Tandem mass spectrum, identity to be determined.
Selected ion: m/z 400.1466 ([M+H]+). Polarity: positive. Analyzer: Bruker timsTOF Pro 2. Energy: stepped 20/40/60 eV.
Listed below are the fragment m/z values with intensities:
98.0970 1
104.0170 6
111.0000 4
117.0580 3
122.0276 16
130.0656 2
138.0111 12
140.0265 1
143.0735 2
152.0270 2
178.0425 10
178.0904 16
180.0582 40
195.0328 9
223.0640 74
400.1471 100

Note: [M+H]+ assumed; M = 400.1466 - 1.0073 = 399.1393 Da.
Mass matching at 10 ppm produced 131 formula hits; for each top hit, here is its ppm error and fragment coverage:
C12H21F3N7O3P -0.6 ppm, 97%
C16H20ClF2N7O +1.8 ppm, 97%
C15H20F2N7O2P +2.3 ppm, 97%
C18H26ClN3O3S +2.5 ppm, 100%
The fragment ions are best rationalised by C18H26ClN3O3S (delta +2.5 ppm, RDBE 7).
Product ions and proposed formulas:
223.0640 C11H12ClN2O+, loss of C7H15NO2S
180.0582 C10H11ClN+, loss of C8H16N2O3S
178.0904 C7H16NO2S+, loss of C11H11ClN2O
138.0111 C7H5ClN+, loss of C11H22N2O3S
122.0276 C3H8NO2S+, loss of C15H19ClN2O
Conclusion: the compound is C1CC(NC(=O)N2CCC(C)(C)S(=O)(=O)CC2)CN1c1ccc(Cl)cc1, formula C18H26ClN3O3S.
Heads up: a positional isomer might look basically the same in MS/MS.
